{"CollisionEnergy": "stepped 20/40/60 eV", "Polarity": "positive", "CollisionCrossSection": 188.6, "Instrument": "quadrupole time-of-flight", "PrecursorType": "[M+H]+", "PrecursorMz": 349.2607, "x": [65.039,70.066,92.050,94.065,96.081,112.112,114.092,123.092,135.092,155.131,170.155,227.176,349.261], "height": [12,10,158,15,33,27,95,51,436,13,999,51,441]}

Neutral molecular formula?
C19H32N4O2
Translate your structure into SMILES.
CC1CN(C(C(=O)NCc2cccnc2N(C)C)C(C)C)CC(C)O1
